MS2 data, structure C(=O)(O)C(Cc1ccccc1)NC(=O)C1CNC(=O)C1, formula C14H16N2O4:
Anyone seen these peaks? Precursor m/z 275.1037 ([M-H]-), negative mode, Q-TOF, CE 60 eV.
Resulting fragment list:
70.0289/11 = C3H4NO-, 72.0089/17 = C2H2NO2-, 77.0390/8 = C6H5-, 82.0291/35 = C4H4NO-, 91.0552/50 = C7H7-, 98.0243/100 = C4H4NO2-, 103.0553/17 = C8H7-, 110.0244/12 = C5H4NO2-, 116.0518/21 = C8H6N-
